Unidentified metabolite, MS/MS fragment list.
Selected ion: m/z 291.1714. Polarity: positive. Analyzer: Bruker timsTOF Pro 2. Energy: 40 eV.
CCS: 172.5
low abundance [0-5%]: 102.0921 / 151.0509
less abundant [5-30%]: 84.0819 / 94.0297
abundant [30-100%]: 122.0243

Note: [M+H]+ assumed; M = 291.1714 - 1.0073 = 290.1641 Da.
Candidates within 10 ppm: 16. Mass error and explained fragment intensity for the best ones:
C9H22N8OS +1.4 ppm, 20%
C16H22N2O3 +3.7 ppm, 100%
C14H19FN6 -4.8 ppm, 17%
C11H23ClN6O +6.7 ppm, 92%
Best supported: C16H22N2O3, mass error +3.7 ppm, RDBE 7.
The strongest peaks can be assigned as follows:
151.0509 C7H7N2O2+, loss of C9H16O
122.0243 C6H4NO2+, loss of C10H19NO
102.0921 C5H12NO+, loss of C11H11NO2
94.0297 C5H4NO+, loss of C11H19NO2
84.0819 C5H10N+, loss of C11H13NO3; tetrahydropyridinium (piperidine type)
Everything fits O=C(c1cccnc1O)N1CCC(OC2CCCC2)CC1, a C16H22N2O3 molecule.
